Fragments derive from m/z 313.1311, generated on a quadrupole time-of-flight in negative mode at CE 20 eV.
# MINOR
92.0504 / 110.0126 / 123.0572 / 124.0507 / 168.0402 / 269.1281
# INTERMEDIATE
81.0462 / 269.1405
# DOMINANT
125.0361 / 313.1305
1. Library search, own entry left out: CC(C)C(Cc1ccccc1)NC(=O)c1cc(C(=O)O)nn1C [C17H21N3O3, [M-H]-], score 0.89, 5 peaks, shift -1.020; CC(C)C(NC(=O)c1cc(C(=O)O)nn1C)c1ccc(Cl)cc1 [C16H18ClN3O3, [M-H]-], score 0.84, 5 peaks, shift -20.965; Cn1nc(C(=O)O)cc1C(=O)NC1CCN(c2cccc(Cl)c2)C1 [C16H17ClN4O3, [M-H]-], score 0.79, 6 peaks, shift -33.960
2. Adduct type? [M-H]-
3. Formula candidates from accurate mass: C16H18N4O3 (+1.5 ppm), C13H19FN4O4 (-2.1 ppm), C12H24ClFN2O4 (-7.9 ppm), C9H23FN6OS2 (+7.9 ppm); 40 CHNOPSFCl formulas within 10 ppm
4. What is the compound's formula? C16H18N4O3
5. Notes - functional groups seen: carboxylic acid; amide; aniline nitrogen; benzene ring; pyrazole
6. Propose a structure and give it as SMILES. Cn1nc(C(=O)O)cc1C(=O)NC1CC(Nc2ccccc2)C1
